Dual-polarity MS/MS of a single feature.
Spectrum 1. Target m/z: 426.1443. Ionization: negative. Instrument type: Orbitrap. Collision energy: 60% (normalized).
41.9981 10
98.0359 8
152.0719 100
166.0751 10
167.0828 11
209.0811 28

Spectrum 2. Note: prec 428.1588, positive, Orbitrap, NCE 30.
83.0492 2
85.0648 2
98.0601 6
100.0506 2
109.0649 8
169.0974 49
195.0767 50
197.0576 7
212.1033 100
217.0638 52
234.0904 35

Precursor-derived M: 427.1516 from 426.1443 as [M-H]-; 427.1515 from 428.1588 as [M+H]+.
Formula	C20H21F4N3O3
Fragments	from the [M-H]- precursor, 167.0828 C8H11N2O2-, 166.0751 C8H10N2O2-, 152.0719 C8H10NO2-, 98.0359 C3H4N3O-, 41.9981 CNO-
Name	3-({1-[3-fluoro-5-(trifluoromethyl)phenyl]cyclopropyl}methyl)-1-[5-(oxan-4-yl)-1,2-oxazol-3-yl]urea
Smiles	O=C(NCC1(c2cc(F)cc(C(F)(F)F)c2)CC1)Nc1cc(C2CCOCC2)on1
